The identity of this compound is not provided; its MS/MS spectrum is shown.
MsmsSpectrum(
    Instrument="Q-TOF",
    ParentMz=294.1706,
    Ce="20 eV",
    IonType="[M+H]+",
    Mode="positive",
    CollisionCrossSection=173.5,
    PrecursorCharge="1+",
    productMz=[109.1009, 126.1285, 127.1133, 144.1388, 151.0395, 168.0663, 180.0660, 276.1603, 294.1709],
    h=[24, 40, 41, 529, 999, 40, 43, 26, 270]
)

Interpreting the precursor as [M+H]+ gives M = 294.1706 - 1.0073, i.e. 293.1633 Da.
Filtering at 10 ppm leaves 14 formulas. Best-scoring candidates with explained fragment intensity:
C9H23N7O2S -0.2 ppm, 36%
C16H23NO4 +2.1 ppm, 96%
C14H25F2NOS +2.8 ppm, 96%
C11H24ClN5O2 +5.0 ppm, 96%
C10H24N5O3P +5.6 ppm, 34%
Coverage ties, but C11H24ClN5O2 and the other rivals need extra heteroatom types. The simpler C16H23NO4 is right (+2.1 ppm; RDBE 6).
Major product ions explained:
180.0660 C9H10NO3+, loss of C7H14O
168.0663 C8H10NO3+, loss of C8H14O
151.0395 C8H7O3+, loss of C8H17NO
144.1388 C8H18NO+, loss of C8H6O3
127.1133 C8H15O+, loss of C8H9NO3
126.1285 C8H16N+, loss of C8H8O4
We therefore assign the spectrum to COc1ccc(O)c(C(=O)NCCC2CCOC(C)C2)c1, a compound of formula C16H23NO4.
